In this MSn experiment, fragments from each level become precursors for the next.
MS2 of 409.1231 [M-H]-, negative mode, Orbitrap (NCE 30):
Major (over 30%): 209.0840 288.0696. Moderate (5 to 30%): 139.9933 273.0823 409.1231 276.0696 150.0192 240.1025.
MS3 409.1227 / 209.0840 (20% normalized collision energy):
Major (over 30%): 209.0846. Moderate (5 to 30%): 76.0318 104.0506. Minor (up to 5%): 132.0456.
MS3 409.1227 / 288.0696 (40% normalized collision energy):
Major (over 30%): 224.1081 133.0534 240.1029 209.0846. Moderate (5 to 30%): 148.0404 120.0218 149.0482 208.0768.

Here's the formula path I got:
C22H21N2O4S-, minus C7H7NO gives C15H14NO3S-
1. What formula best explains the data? C22H22N2O4S
2. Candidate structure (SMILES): O(C)c1ccccc1N(C)S(=O)(=O)c1ccc(C(=O)NCc2ccccc2)cc1
